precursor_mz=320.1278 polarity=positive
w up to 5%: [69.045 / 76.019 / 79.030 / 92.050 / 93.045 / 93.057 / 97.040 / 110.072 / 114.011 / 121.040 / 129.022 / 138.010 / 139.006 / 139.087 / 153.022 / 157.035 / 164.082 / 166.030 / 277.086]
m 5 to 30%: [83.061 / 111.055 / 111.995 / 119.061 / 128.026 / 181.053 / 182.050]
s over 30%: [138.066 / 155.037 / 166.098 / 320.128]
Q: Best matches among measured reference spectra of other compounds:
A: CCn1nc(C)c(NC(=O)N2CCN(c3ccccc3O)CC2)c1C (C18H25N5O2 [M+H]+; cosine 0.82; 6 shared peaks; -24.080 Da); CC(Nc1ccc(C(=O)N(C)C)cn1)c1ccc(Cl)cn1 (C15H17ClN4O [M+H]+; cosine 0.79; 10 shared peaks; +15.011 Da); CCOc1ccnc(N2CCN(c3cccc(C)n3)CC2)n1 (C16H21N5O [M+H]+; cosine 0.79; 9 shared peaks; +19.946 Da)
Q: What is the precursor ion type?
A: [M+H]+
Q: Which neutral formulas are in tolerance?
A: C15H18ClN5O (+1.7 ppm), C14H22ClNO5 (+5.9 ppm), C12H22ClN5OS (-8.9 ppm); 49 CHNOPSFCl formulas within 10 ppm
Q: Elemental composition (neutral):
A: C15H18ClN5O
Q: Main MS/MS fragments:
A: 166.098 C8H12N3O+; 155.037 C7H8ClN2+; 138.066 C6H8N3O+
Q: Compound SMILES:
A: CCn1ccnc(N2CCN(c3ccc(Cl)cn3)CC2)c1=O
Q: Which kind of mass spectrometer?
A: Bruker timsTOF Pro 2
Q: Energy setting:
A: 20/40/60 eV combined
Q: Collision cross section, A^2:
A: 167.8
